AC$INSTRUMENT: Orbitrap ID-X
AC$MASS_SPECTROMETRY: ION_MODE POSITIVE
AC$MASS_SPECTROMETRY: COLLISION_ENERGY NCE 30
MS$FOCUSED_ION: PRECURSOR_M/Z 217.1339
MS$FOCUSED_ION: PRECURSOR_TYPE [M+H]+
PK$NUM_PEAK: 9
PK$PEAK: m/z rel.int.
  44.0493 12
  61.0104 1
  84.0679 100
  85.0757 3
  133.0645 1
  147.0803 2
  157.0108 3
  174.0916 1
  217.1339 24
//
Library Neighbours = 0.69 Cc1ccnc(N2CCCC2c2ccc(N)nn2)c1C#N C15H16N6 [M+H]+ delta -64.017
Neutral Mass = 216.1263
Formula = C13H16N2O
Precursor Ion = C13H17N2O+
Fragments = 85.0757 C4H9N2+, 84.0679 C4H8N2+, 44.0493 C2H6N+
Smiles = c1ccc(C2CC2)c(OCC2=NCCN2)c1
Name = cirazoline
